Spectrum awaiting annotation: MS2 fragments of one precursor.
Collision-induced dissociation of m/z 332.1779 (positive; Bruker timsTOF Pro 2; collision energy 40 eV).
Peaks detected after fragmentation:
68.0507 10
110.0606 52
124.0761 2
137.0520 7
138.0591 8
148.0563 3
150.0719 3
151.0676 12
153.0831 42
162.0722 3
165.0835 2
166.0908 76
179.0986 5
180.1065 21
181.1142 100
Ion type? [M+H]+. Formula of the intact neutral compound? C18H22FN3O2. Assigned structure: Cc1noc(C)c1CCC(=O)N1CCCN(C)c2ccc(F)cc21.
